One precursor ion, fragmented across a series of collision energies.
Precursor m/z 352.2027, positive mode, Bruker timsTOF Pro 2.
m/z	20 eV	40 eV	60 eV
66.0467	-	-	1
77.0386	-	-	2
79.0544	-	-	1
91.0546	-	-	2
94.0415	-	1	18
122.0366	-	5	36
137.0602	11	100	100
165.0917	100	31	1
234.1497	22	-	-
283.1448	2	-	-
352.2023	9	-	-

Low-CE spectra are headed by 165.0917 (C10H13O2+); high-CE spectra are headed by 137.0602 (C8H9O2+).
Adduct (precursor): [M+H]+. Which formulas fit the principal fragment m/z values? 234.1497 C14H20NO2+; 165.0917 C10H13O2+; 137.0602 C8H9O2+. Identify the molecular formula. C21H25N3O2. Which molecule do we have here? 2-{1-[(4-ethoxy-3-methoxyphenyl)methyl]pyrrolidin-2-yl}-1H-1,3-benzodiazole. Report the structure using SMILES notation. CCOc1ccc(CN2CCCC2c2nc3ccccc3[nH]2)cc1OC.
